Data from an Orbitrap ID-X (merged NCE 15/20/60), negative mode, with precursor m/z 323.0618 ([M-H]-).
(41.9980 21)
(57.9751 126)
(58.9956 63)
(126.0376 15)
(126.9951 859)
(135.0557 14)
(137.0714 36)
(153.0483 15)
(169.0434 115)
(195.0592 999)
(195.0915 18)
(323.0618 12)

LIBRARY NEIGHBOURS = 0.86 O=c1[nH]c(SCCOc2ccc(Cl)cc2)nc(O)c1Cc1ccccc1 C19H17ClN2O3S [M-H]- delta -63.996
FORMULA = C15H17ClN2O2S
DIAGNOSTIC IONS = 41.9980 = cyanate
RDBE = 8
GROUPS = thioether; benzene ring; pyrimidine; aryl chloride
SMILES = CCCc1cc(=O)nc(SCCOc2ccc(Cl)cc2)[nH]1
